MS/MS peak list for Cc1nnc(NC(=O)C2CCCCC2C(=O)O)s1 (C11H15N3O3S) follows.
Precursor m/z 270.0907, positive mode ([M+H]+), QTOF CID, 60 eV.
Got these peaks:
-----
69.009: 6
75.001: 26
77.039: 13 = C6H5+
79.055: 50 = C6H7+
81.070: 100 = C6H9+
99.002: 13 = C3H3N2S+
100.981: 7
116.028: 33 = C3H6N3S+
142.007: 9 = C4H4N3OS+
-----
